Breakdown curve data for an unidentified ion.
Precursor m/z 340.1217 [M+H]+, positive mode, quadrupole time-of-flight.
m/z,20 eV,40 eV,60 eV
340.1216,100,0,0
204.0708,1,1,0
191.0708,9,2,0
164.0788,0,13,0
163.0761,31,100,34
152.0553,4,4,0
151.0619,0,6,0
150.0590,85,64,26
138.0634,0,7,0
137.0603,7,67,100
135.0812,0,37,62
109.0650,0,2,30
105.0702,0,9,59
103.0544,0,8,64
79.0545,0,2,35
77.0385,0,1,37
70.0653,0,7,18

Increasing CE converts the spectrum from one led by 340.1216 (C16H22NO5S+) to one led by 137.0603 (C8H9O2+).
1. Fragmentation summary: 163.0761 C10H11O2+, 150.0590 C5H12NO2S+, 137.0603 C8H9O2+, 135.0812 C9H11O+, 109.0650 C7H9O+, 105.0702 C8H9+, 103.0544 C8H7+, 79.0545 C6H7+
2. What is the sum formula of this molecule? C16H21NO5S
3. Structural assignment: COc1ccc2c(c1)OCC(C(=O)N1CCC(S(C)(=O)=O)C1)C2
